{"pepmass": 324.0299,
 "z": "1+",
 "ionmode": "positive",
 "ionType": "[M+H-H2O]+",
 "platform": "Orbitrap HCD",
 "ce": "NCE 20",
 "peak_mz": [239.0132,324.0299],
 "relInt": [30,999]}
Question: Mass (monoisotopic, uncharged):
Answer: 341.0334
Question: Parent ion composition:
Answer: C14H12Cl2N3O2+
Question: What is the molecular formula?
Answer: C14H13Cl2N3O3
Question: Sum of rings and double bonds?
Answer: 9
Question: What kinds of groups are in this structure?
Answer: ketone, benzene ring, pyrimidine, aryl chloride
Question: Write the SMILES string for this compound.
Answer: c1(Cl)ccc(C(=O)CNc2cc(=O)n(C)c(=O)n2C)c(Cl)c1
